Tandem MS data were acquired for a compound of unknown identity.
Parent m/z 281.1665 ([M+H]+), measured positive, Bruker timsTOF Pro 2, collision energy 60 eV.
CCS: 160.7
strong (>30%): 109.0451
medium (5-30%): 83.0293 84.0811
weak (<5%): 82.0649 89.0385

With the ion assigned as [M+H]+, the free molecule has mass 281.1665 - 1.0073 = 280.1592.
Filtering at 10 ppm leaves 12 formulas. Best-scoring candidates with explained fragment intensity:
C8H21FN8S -0.6 ppm, 22%
C15H21FN2O2 +1.8 ppm, 100%
C15H24N2OS -6.1 ppm, 24%
C8H18F2N8O +7.4 ppm, 22%
No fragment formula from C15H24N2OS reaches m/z 109.0451, yet C15H21FN2O2 explains it as C7H6F+.
Fragments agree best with C15H21FN2O2, which has 6 rings plus double bonds and a +1.8 ppm error.
Main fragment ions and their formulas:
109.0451 C7H6F+, loss of C8H16N2O2; fluorobenzyl
84.0811 C5H10N+, loss of C10H12FNO2; tetrahydropyridinium (piperidine type)
So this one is 2-amino-1-{4-[(2-fluorophenyl)methoxy]piperidin-1-yl}propan-1-one, C15H21FN2O2, with SMILES Fc1ccccc1COC1CCN(C(=O)C(C)N)CC1.
